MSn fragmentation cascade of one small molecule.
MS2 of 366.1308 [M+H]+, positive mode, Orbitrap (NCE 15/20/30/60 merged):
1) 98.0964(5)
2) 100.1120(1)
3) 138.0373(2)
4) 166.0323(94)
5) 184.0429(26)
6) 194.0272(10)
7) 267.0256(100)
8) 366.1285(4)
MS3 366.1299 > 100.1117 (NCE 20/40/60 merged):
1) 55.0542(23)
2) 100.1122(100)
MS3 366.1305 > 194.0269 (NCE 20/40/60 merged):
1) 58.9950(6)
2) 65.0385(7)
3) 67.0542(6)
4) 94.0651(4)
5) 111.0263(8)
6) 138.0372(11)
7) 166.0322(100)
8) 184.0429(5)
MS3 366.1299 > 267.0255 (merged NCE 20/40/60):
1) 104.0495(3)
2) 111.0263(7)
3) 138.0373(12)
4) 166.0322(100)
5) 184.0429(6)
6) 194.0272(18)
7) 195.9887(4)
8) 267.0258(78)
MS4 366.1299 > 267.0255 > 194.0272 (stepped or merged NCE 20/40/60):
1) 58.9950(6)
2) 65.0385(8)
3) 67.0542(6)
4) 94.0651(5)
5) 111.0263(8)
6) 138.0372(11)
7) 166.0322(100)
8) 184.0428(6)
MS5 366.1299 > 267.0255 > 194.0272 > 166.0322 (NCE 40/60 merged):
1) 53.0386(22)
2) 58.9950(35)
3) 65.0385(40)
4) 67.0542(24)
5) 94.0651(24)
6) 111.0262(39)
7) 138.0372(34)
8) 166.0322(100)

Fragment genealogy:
C17H24N3O2S2+ -(C11H10N2O2S2)-> C6H14N+
C17H24N3O2S2+ -(C6H13N)-> C11H11N2O2S2+
State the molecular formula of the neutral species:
C17H23N3O2S2
Predicted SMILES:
Cc1sc2nc(SCC(=O)N3CCCCCC3)n(C)c(=O)c2c1C
